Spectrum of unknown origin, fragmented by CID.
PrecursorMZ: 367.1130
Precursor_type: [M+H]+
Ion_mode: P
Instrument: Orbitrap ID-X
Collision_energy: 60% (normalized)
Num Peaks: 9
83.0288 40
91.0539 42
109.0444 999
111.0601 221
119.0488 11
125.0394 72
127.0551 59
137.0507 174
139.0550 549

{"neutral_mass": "366.1050", "precursor_ion": "C17H20FN2O4S+", "fragments": "139.0550 C8H8FO+; 127.0551 C7H8FO+; 125.0394 C7H6FO+; 111.0601 C7H8F+; 109.0444 C7H6F+; 91.0539 C7H7+; 83.0288 C5H4F+", "diagnostic_ions": "109.0444 = fluorobenzyl, 91.0539 = benzyl/tropylium", "formula": "C17H19FN2O4S", "rdbe": "9", "groups": "methoxy, sulfonamide, benzene ring, pyridine, pyrrolidine, aryl fluoride", "smiles": "COc1ccc(Cn2cccc(S(=O)(=O)N3CCCC3)c2=O)cc1F", "name": "1-[(3-FLUORO-4-METHOXYPHENYL)METHYL]-3-(PYRROLIDINE-1-SULFONYL)-1,2-DIHYDROPYRIDIN-2-ONE"}
